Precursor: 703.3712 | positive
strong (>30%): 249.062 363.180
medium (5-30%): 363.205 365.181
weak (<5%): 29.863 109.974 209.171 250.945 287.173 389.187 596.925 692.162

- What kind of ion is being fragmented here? [2M+Na]+
- What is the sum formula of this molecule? C19H24N4O2
- Which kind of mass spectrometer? Bruker timsTOF Pro 2
- Which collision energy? 20/40/60 eV combined
- CCS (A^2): 265.0
